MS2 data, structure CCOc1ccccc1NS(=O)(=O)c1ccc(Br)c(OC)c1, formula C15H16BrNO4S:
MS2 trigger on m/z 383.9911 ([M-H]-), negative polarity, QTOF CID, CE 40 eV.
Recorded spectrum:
78.9192 652
154.9492 190
169.9365 104
184.9612 54
248.9221 999
248.9603 29
275.9614 63
275.9673 302
289.9839 190
290.9830 48
354.9500 82
Ion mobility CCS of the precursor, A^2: 177.7
